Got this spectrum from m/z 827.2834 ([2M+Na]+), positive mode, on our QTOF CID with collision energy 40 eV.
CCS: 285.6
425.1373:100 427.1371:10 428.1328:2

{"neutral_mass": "402.1474", "formula": "C18H22N6O3S", "rdbe": "11"}
